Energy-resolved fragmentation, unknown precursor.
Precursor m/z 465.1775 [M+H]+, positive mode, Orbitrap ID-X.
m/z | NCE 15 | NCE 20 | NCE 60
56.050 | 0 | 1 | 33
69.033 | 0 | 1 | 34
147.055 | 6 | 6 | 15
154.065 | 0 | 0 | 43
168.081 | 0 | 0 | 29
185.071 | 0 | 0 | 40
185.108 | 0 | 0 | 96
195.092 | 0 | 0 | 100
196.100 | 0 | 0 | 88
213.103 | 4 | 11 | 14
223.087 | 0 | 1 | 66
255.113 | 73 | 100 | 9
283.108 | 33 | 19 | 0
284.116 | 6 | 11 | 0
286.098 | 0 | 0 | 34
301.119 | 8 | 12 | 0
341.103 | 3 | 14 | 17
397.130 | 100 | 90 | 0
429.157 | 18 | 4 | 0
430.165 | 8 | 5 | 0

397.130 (C23H17N4O3+) rules the low-energy spectrum, and 195.092 (C13H11N2+) rules the high-energy one.
Q: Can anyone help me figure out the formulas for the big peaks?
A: 429.157 C24H21N4O4+, 397.130 C23H17N4O3+, 341.103 C20H13N4O2+, 301.119 C16H17N2O4+, 286.098 C18H12N3O+, 283.108 C16H15N2O3+, 255.113 C15H15N2O2+, 223.087 C14H11N2O+
Q: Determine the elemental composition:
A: C24H24N4O6
Q: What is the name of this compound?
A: Tryptoquivaline R
Q: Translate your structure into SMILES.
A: O=C1N2c3ccccc3C(O)(CC(C(=O)OC)n3cnc4ccccc4c3=O)C2N(O)C1(C)C
